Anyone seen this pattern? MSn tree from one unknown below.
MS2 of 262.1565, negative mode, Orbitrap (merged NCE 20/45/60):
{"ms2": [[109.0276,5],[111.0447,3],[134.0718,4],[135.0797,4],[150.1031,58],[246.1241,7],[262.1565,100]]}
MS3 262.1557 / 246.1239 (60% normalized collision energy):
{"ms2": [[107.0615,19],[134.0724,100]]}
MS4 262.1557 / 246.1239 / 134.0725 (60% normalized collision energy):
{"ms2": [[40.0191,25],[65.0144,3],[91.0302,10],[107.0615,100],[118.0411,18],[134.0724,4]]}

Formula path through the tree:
C14H20N3O2-, minus CH4 gives C13H16N3O2-, minus C6H8O2 gives C7H8N3-
In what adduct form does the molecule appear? [M-H]-
Which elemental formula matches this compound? C14H21N3O2
Can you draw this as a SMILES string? CC(C)(C)c1ncc(NC(=O)C2CCOCC2)cn1
